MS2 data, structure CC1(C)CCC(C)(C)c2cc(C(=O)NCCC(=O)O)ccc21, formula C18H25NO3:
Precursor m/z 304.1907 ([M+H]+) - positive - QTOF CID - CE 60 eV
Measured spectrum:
	pico 91.0545 intens. 84.7
	pico 116.0625 intens. 66.0 [C9H8+]
	pico 129.0702 intens. 57.9 [C10H9+]
	pico 131.0860 intens. 83.1 [C10H11+]
	pico 143.0856 intens. 47.1 [C11H11+]
	pico 145.1015 intens. 49.2 [C11H13+]
	pico 157.1015 intens. 95.5 [C12H13+]
	pico 172.1251 intens. 100.0 [C13H16+]
Collision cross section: 181.4
